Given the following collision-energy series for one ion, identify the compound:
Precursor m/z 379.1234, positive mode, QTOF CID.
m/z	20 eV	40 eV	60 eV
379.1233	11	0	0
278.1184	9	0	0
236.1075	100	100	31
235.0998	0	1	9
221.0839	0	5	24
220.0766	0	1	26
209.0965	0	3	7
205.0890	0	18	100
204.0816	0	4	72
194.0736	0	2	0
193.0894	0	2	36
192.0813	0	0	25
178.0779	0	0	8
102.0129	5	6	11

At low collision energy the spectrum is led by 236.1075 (C16H14NO+); at high energy, 205.0890 (C15H11N+) takes over.
Precursor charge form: [M+H]+. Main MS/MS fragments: 236.1075 C16H14NO+, 220.0766 C15H10NO+, 205.0890 C15H11N+, 204.0816 C15H10N+, 193.0894 C14H11N+, 192.0813 C14H10N+, 102.0129 C2H4N3S+. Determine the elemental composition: C20H18N4O2S. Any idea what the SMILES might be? COc1ccc(-c2[nH]c3ccccc3c2CCC(=O)Nc2nncs2)cc1.
